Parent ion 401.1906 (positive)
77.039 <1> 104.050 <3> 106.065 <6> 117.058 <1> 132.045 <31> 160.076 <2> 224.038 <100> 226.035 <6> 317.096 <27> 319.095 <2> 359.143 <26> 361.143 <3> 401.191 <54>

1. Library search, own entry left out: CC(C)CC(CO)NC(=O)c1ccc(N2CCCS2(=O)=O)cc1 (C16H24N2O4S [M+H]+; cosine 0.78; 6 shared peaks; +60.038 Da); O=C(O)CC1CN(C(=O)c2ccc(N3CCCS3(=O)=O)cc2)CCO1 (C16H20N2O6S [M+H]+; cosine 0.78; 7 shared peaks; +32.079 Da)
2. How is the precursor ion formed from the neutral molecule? [M+H]+
3. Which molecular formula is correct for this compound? C22H28N2O3S
4. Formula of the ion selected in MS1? C22H29N2O3S+
5. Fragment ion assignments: 132.045 C8H6NO+, 106.065 C7H8N+
6. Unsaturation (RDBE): 10
7. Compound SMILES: CC(C)c1cccc(C(C)C)c1NC(=O)c1ccc(N2CCCS2(=O)=O)cc1
8. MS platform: Bruker timsTOF Pro 2
9. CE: stepped 20/40/60 eV
10. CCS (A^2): 204.9
